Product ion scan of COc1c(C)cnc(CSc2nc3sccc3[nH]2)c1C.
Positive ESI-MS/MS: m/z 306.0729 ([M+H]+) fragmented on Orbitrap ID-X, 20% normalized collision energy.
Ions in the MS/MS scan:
306.073 [100] [C14H16N3OS2+], 151.099 [50] [C9H13NO+], 182.063 [35] [C9H12NOS+], 125.017 [5] [C5H5N2S+], 136.076 [4] [C8H10NO+], 150.091 [4] [C9H12NO+], 273.093 [4]
